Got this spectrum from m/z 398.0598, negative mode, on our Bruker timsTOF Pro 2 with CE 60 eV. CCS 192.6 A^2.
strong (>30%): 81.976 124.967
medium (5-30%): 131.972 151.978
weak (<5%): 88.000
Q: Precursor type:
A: [M-H]-
Q: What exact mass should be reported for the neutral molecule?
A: 399.0665
Q: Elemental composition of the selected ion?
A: C17H12F4N3O2S-
Q: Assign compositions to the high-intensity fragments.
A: 151.978 C4HF3NS-; 131.972 C4F2NS-; 81.976 C3NS-
Q: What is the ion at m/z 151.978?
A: C4HF3NS-
Q: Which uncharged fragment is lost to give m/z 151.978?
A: C13H11FN2O2
Q: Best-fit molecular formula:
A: C17H13F4N3O2S
Q: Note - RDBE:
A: 11
Q: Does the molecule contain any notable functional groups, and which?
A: amide; benzene ring; thiazole; trifluoromethyl; aryl fluoride
Q: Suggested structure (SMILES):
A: c1ccc(F)c(-c2cc(C(=O)NC(CC)c3nc(C(F)(F)F)cs3)on2)c1
